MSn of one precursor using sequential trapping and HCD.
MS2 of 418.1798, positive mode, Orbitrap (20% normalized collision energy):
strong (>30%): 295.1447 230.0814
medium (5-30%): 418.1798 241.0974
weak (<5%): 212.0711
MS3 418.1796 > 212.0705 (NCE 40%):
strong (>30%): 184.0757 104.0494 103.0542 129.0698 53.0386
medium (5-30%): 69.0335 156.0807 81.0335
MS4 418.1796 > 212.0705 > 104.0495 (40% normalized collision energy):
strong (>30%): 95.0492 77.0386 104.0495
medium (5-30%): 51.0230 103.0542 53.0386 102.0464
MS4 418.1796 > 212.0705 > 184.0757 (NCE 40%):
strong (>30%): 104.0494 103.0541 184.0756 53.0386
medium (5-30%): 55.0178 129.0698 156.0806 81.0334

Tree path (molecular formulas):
C21H28N3O4S+ -(C8H18N2O2S)-> C13H10NO2+ -(CO)-> C12H10NO+
ADDUCT: [M+H]+
FORMULA: C21H27N3O4S
SMILES: CCS(=O)(=O)N(C)C1CCN(C(=O)c2nc(-c3ccccc3)oc2C2CC2)CC1
